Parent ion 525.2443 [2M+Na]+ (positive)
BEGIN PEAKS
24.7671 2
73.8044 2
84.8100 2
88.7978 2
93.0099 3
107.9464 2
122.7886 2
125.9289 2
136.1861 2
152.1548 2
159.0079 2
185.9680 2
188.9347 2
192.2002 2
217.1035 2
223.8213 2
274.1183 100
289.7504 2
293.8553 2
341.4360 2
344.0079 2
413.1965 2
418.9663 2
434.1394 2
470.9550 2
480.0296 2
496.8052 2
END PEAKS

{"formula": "C12H17N3O3", "precursor_ion": "C24H34N6NaO6+", "smiles": "COC(=O)CC(NC(=O)c1cc(C)n[nH]1)C1CC1", "name": "methyl 3-cyclopropyl-3-[(3-methyl-1H-pyrazol-5-yl)formamido]propanoate", "instrument": "Bruker timsTOF Pro 2", "collision_energy": "40 eV", "ccs": "226.1"}
